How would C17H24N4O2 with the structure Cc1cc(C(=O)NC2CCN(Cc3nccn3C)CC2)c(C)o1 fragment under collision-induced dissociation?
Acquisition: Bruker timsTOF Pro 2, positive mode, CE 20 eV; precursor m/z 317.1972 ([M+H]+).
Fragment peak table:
STRONG (>30%):
95.061 [C5H7N2+], 235.145 [C13H19N2O2+], 317.198 [C17H25N4O2+]
MEDIUM (5-30%):
123.045 [C7H7O2+], 192.103 [C11H14NO2+], 217.098 [C12H13N2O2+]
WEAK (<5%):
178.135 [C10H16N3+], 191.119 [C11H15N2O+]
